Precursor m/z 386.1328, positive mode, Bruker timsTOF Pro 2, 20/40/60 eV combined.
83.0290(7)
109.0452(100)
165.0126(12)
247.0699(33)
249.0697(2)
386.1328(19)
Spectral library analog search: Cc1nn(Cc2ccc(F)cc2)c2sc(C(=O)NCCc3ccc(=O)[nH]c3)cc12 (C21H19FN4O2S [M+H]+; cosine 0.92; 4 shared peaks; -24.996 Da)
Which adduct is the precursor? [M+H]+
Formula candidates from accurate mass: C20H20FN3O2S (-1.3 ppm), C13H17F2N9OS (+2.7 ppm), C22H24ClNOS (-3.1 ppm), C17H19ClF3N5 (-6.7 ppm), C12H16F5N7O2 (-7.9 ppm); 118 CHNOPSFCl formulas within 10 ppm
Q: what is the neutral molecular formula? C20H20FN3O2S
rdbe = 12
Enter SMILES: Fc1ccc(Cn2nc(C)c3cc(C(=O)NC4CC45CC(O)C5)sc32)cc1
Title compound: 1-[(4-fluorophenyl)methyl]-N-{5-hydroxyspiro[2.3]hexan-1-yl}-3-methyl-1H-thieno[2,3-c]pyrazole-5-carboxamide
